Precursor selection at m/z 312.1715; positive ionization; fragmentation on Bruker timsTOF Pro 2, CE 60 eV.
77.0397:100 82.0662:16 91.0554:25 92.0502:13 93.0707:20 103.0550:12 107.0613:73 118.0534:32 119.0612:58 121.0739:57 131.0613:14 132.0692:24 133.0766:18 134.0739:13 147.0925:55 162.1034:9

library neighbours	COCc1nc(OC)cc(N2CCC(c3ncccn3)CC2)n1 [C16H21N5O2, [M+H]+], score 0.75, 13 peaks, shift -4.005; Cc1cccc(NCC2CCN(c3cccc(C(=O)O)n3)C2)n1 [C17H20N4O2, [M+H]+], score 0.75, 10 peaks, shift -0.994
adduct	[M+H]+
formula	C18H21N3O2
name	2-phenoxy-1-[4-(pyrimidin-4-yl)piperidin-1-yl]propan-1-one
smiles	CC(Oc1ccccc1)C(=O)N1CCC(c2ccncn2)CC1
